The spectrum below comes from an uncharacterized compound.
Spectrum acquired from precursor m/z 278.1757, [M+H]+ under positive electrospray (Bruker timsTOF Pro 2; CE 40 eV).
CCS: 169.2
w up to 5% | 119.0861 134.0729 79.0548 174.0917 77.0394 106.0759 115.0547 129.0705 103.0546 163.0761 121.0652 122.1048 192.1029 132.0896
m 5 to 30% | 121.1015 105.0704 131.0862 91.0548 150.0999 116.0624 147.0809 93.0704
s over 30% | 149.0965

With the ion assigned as [M+H]+, the free molecule has mass 278.1757 - 1.0073 = 277.1684.
How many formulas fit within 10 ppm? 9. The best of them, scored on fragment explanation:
C16H23NO3 +2.3 ppm, 93%
C10H24N5O2P +6.0 ppm, 18%
C14H20FN5 -6.7 ppm, 43%
C9H20FN7O2 +7.8 ppm, 75%
Result: C16H23NO3 explains the most MS/MS signal at +2.3 ppm, RDBE 6.
Candidate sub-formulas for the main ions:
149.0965 C10H13O+, loss of C6H11NO2
147.0809 C10H11O+, loss of C6H13NO2
131.0862 C10H11+, loss of C6H13NO3
121.1015 C9H13+, loss of C7H11NO3
116.0624 C9H8+, loss of C7H16NO3
105.0704 C8H9+, loss of C8H15NO3
91.0548 C7H7+, loss of C9H17NO3; benzyl/tropylium
Each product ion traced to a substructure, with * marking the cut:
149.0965 *CCc1cc(C)c(O)c(C)c1
147.0809 *CCc1cc(C)c(O)c(C)c1
131.0862 *CCc1cc(C)c(*)c(C)c1
121.1015 *Cc1cc(C)c(*)c(C)c1
Spectrum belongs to N-[2-(4-hydroxy-3,5-dimethylphenyl)ethyl]-2-(1-hydroxycyclobutyl)acetamide (C16H23NO3); structure given as Cc1cc(CCNC(=O)CC2(O)CCC2)cc(C)c1O.
